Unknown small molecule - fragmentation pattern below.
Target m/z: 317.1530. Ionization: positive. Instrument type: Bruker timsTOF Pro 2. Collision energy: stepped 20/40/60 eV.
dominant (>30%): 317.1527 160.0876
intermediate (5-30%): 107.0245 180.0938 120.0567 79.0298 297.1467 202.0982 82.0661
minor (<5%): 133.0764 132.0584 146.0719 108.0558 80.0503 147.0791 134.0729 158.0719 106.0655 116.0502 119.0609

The [M+H]+ assignment implies a neutral mass of 317.1530 - 1.0073 = 316.1457 Da.
Mass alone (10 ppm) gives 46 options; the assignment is C15H17FN6O, error +3.0 ppm, RDBE 10.
How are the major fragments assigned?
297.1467 C15H17N6O+, loss of hydrogen fluoride (FH)
202.0982 C11H12N3O+, loss of C4H6FN3
180.0938 C9H11FN3+, loss of C6H7N3O
107.0245 C5H3N2O+, loss of C10H15FN4
82.0661 C5H8N+, loss of C10H10FN5O
ID: CN(CC1CC(F)CN1c1ccncn1)C(=O)c1cncnc1  FORMULA: C15H17FN6O
